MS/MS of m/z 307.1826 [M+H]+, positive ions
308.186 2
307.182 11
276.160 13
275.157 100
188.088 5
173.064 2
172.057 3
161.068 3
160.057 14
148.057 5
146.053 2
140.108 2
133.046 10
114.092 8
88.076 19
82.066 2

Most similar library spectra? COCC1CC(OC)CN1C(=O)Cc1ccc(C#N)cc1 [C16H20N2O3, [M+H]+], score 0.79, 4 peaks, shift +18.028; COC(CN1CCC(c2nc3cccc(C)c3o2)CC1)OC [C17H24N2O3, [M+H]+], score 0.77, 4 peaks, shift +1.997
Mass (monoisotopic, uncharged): 306.1744
Composition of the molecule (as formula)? C17H23FN2O2
Present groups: methoxy; tertiary amine; benzene ring; indole; piperidine; aryl fluoride
Can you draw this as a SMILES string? COC(CN1CCC(c2c[nH]c3cc(F)ccc23)CC1)OC
Instrument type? Bruker timsTOF Pro 2
Which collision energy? 20/40/60 eV combined
